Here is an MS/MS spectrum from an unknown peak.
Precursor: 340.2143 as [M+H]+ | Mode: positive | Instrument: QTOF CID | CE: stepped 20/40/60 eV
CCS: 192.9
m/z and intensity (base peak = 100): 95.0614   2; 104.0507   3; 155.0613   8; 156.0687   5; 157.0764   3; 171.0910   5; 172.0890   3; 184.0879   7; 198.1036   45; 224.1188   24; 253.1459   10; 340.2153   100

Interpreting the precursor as [M+H]+ gives M = 340.2143 - 1.0073, i.e. 339.2070 Da.
Q: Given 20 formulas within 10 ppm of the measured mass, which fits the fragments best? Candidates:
C19H25N5O +3.3 ppm, 100%
C11H29N7O3S +5.2 ppm, 80%
C13H30ClN5O3 +9.7 ppm, 29%
best_formula=C19H25N5O ppm_error=+3.3 rdbe=10
Fragment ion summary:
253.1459 C15H17N4+, loss of C4H9NO
224.1188 C14H14N3+, loss of C5H12N2O
198.1036 C12H12N3+, loss of C7H14N2O
184.0879 C11H10N3+, loss of C8H16N2O
172.0890 C10H10N3+, loss of C9H16N2O
156.0687 C10H8N2+, loss of C9H18N3O
155.0613 C10H7N2+, loss of C9H19N3O
Likely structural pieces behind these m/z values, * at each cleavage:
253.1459 *CN1CCN(c2ccnc(-c3ccccc3)n2)CC1
224.1188 *CCN(CC*)c1ccnc(-c2ccccc2)n1
172.0890 *N(*)c1ccnc(-c2ccccc2)n1
156.0687 *c1ccnc(-c2ccccc2)n1
Spectrum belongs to 2-[4-(2-phenylpyrimidin-4-yl)piperazin-1-yl]-N-(propan-2-yl)acetamide (C19H25N5O); structure given as c1cnc(-c2ccccc2)nc1N1CCN(CC(=O)NC(C)C)CC1.
